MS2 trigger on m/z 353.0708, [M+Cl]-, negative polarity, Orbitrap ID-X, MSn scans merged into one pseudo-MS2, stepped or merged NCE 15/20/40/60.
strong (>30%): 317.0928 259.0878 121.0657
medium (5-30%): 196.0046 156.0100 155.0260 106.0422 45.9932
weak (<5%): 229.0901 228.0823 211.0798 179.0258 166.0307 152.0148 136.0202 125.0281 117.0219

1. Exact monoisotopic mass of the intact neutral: 318.1016
2. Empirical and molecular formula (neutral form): C16H15FN2O4
3. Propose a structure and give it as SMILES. CCc1ccc(OCC(=O)Nc2ccc(F)c([N+](=O)[O-])c2)cc1
